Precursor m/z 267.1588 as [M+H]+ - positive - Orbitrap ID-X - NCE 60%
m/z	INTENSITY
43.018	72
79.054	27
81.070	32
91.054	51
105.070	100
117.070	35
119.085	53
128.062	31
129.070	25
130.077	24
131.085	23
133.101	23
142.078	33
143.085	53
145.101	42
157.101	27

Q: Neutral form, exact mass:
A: 266.1518
Q: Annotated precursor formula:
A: C15H23O4+
Q: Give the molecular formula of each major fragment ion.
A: 119.085 C9H11+, 105.070 C8H9+, 43.018 C2H3O+
Q: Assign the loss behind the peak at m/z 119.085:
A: C6H12O4
Q: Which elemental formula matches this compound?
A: C15H22O4
Q: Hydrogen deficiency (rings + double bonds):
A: 5
Q: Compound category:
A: Prenol lipids / Terpene lactones
Q: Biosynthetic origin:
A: Terpenoids > Sesquiterpenoids
Q: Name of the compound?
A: Zedoalactone c
Q: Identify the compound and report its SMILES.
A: C1CC(C)(O)C2CC3=C(C)C(=O)OC3CC(C)(O)C12
